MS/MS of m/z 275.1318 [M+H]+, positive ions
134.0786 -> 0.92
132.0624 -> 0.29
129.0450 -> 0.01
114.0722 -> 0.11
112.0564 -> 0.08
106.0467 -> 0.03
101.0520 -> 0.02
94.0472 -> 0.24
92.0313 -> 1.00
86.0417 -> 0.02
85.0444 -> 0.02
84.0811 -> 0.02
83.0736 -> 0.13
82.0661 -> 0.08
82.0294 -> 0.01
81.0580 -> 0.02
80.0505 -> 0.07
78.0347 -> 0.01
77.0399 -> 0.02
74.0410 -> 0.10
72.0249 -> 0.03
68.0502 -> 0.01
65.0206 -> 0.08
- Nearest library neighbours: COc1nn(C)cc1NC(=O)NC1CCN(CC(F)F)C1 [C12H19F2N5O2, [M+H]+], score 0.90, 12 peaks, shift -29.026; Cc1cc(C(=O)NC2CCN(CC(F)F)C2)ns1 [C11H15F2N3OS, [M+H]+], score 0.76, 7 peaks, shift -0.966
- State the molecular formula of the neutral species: C11H16F2N4O2
- Which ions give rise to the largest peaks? 134.0786 C6H10F2N+, 132.0624 C6H8F2N+, 92.0313 C3H4F2N+
- Give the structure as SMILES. Cc1nocc1NC(=O)NC1CCN(CC(F)F)C1
- What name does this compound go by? 1-[1-(2,2-difluoroethyl)pyrrolidin-3-yl]-3-(3-methyl-1,2-oxazol-4-yl)urea
- Which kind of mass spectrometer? Bruker timsTOF Pro 2
- CE: 60 eV
- Collision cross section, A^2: 161.5
